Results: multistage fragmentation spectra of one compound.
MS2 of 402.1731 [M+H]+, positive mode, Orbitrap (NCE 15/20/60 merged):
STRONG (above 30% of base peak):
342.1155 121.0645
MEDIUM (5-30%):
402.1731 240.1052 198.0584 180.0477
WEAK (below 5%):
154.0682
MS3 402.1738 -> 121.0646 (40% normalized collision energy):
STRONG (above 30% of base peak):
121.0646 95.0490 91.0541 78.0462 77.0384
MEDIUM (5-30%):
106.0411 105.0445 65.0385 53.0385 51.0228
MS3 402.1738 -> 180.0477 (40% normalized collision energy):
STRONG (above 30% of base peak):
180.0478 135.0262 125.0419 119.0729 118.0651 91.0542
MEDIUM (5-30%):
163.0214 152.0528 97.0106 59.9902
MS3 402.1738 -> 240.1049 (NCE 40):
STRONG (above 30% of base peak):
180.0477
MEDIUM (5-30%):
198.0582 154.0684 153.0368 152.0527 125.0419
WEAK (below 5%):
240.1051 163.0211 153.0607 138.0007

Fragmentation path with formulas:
C22H28NO4S+ -(C14H19NO3S)-> C8H9O+
C22H28NO4S+ -(C13H18O3)-> C9H10NOS+
C22H28NO4S+ -(C10H10O2)-> C12H18NO2S+
FORMULA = C22H27NO4S
NAME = propyl 2-{[3-(4-methoxyphenyl)propanoyl]amino}-4,5,6,7-tetrahydro-1-benzothiophene-3-carboxylate
SMILES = CCCOC(=O)c1c(NC(=O)CCc2ccc(OC)cc2)sc2c1CCCC2
